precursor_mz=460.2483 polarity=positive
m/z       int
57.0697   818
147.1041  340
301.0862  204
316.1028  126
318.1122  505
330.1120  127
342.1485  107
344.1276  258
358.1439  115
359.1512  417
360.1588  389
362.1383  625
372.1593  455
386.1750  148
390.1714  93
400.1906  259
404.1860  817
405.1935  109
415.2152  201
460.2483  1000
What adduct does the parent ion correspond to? [M+H]+. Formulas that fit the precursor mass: C29H33NO4 (+0.1 ppm), C22H33N7O2S (-1.4 ppm), C17H33F4N7OS (+1.5 ppm), C23H34N5O3P (+2.4 ppm); 60 CHNOPSFCl formulas within 5 ppm. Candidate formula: C29H33NO4. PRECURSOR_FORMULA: C29H34NO4+. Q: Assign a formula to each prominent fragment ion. 404.1860 C25H26NO4+; 372.1593 C24H22NO3+; 362.1383 C22H20NO4+; 318.1122 C20H16NO3+; 57.0697 C4H9+. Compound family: Benzene and substituted derivatives / Terphenyls. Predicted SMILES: CC(C)(C)c1cc(-c2cc(-c3ccc(C(=O)O)cc3)ccc2OCCO)ccc1N1CCCC1. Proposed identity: Trifarotene. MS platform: Orbitrap ID-X. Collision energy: 45% (normalized).
